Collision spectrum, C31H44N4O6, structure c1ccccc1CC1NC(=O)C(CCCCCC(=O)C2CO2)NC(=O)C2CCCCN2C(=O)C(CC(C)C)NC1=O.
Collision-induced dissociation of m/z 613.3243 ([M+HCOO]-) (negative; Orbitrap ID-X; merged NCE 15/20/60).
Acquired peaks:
tall [> 30 %]:
127.0874; 567.3172 [C31H43N4O6-]
medium [5–30 %]:
99.0197; 118.0659; 137.0718; 140.0715; 146.0609; 153.0666; 166.0743; 166.0876; 167.0823; 168.0899; 184.1086; 214.1234; 223.1445; 242.1180
